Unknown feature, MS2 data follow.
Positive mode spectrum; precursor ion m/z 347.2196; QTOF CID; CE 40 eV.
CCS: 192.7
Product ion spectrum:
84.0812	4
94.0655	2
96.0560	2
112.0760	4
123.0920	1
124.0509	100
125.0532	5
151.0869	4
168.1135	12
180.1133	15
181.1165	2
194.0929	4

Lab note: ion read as [M+H]+, so M = 347.2196 - 1.0073 = 346.2123 Da.
Q: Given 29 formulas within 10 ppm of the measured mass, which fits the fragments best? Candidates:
C14H27FN6O3 -1.6 ppm, 97%
C17H26N6O2 +1.7 ppm, 96%
C12H27ClN10 +4.2 ppm, 96%
C17H31FN2O2S +9.5 ppm, 97%
The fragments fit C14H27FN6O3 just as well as C17H26N6O2, but the true formula is C17H26N6O2 (+1.7 ppm, RDBE 8).
Major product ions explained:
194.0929 C9H12N3O2+, loss of C8H15N3
180.1133 C9H14N3O+, loss of C8H13N3O
168.1135 C8H14N3O+, loss of C9H13N3O
151.0869 C8H11N2O+, loss of C9H16N4O
124.0509 C5H6N3O+, loss of C12H21N3O
112.0760 C6H10NO+, loss of C11H17N5O
84.0812 C5H10N+, loss of C12H17N5O2; tetrahydropyridinium (piperidine type)
Fragment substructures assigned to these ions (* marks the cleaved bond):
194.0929 *C(=O)N1CCC(c2nc(C)no2)CC1
180.1133 *C(=O)Nc1cc(C)n(C(C)CC)n1
168.1135 *N1CCC(c2nc(C)no2)CC1
151.0869 *CCC(CC*)c1nc(C)no1
Spectrum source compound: CCC(C)n1nc(NC(=O)N2CCC(c3nc(C)no3)CC2)cc1C, C17H26N6O2.
